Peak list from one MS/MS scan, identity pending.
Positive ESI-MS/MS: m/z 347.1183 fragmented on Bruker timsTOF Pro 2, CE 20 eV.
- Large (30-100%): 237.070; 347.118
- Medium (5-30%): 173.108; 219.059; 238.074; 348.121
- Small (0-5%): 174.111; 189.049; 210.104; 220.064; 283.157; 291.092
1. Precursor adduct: [M+H]+
2. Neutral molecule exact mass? 346.1100
3. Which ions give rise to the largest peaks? 291.092 C13H15N4O2S+; 237.070 C11H13N2O2S+; 219.059 C11H11N2OS+; 173.108 C11H13N2+
4. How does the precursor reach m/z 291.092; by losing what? C3H4O
5. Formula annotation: C16H18N4O3S
6. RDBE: 10
7. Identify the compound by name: 3-({[1-(2,4-dimethylphenyl)-1H-imidazol-2-yl]sulfonyl}methyl)-5-ethyl-1,2,4-oxadiazole
8. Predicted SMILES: CCc1nc(CS(=O)(=O)c2nccn2-c2ccc(C)cc2C)no1
